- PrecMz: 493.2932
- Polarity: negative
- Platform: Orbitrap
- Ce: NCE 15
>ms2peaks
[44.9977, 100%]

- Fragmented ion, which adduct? [M+HCOO]-
- Formula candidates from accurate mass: C26H36N6O (-0.1 ppm), C22H41FN2O6 (+0.3 ppm), C18H40N8O3S (+1.3 ppm); 29 CHNOPSFCl formulas within 5 ppm
- Empirical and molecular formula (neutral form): C26H36N6O
- Detected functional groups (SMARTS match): amide, tertiary amine, benzene ring, piperidine, pyrrolidine, pyrimidine
- Library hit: N-(1-BENZYLPIPERIDIN-4-YL)-1-[4-(PYRROLIDIN-1-YL)PYRIMIDIN-5-YL]PIPERIDINE-4-CARBOXAMIDE
- SMILES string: n1cnc(N2CCCC2)c(N2CCC(C(=O)NC3CCN(Cc4ccccc4)CC3)CC2)c1
